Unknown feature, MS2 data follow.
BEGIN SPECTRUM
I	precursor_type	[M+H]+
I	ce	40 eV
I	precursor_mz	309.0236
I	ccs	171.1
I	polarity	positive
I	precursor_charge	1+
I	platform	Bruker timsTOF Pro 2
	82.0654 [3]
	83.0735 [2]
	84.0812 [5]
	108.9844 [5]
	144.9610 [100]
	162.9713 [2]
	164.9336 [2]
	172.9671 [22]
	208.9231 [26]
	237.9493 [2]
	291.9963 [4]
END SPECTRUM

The [M+H]+ assignment implies a neutral mass of 309.0236 - 1.0073 = 308.0163 Da.
10 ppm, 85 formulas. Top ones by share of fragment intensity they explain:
C8H13N4O3PS2 -1.1 ppm, 100%
C9H13ClN4O2S2 -1.7 ppm, 100%
C11H14Cl2N2O2S +3.3 ppm, 100%
C11H14Cl2N2O2S or C8H13N4O3PS2? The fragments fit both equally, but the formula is C11H14Cl2N2O2S (+3.3 ppm, RDBE 5).
Top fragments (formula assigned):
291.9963 C11H12Cl2NO2S+, loss of ammonia (H3N)
208.9231 C6H3Cl2O2S+, loss of C5H12N2
144.9610 C6H3Cl2+, loss of C5H12N2O2S
108.9844 C6H2Cl+, loss of C5H13ClN2O2S
84.0812 C5H10N+, loss of C6H5Cl2NO2S
Proposed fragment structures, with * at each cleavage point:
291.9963 *CC1CCCN1S(=O)(=O)c1cc(Cl)cc(Cl)c1
208.9231 *S(=O)(=O)c1cc(Cl)cc(Cl)c1
144.9610 *c1cc(Cl)cc(Cl)c1
The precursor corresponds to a C11H14Cl2N2O2S species with structure N1(S(=O)(=O)c2cc(Cl)cc(Cl)c2)CCCC1CN.
